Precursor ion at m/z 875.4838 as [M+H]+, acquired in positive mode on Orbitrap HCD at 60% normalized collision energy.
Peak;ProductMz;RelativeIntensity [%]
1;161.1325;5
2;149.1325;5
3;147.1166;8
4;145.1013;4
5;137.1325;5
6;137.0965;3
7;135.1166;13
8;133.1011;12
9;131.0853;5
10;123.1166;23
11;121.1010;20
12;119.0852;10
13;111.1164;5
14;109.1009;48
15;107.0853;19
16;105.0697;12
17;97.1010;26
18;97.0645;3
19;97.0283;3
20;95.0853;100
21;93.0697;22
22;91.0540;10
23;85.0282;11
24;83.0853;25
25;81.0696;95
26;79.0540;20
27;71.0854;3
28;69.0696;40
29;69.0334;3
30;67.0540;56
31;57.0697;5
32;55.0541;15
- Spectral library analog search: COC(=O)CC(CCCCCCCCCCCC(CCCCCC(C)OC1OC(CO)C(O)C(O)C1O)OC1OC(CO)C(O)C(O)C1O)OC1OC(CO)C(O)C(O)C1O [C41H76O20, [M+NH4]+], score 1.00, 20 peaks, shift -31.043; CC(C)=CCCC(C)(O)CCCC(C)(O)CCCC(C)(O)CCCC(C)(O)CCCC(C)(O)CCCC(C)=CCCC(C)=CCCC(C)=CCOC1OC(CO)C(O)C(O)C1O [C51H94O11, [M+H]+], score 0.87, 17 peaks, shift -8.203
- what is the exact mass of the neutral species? 874.4773
- Assigned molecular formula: C40H74O20
- Give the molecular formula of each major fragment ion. 109.1009 C8H13+; 95.0853 C7H11+; 81.0696 C6H9+; 69.0696 C5H9+; 67.0540 C5H7+
- What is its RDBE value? 4
- Best-matching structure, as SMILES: CC(CCCCCC(CCCCCCCCCCCC(CC(=O)O)OC1OC(CO)C(O)C(O)C1O)OC1OC(CO)C(O)C(O)C1O)OC1OC(CO)C(O)C(O)C1O
